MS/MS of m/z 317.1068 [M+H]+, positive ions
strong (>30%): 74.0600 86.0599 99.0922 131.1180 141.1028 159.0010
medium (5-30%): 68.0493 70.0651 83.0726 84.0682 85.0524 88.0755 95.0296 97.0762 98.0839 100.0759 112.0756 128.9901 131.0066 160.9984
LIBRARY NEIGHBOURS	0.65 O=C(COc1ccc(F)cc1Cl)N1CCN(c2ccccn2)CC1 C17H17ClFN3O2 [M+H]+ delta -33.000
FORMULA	C14H18ClFN2O3
PRECURSOR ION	C14H19ClFN2O3+
SMILES	O=C(COc1ccc(F)cc1Cl)N1CCN(CCO)CC1
INSTRUMENT	Bruker timsTOF Pro 2
COLLISION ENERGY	40 eV
CCS	172.3
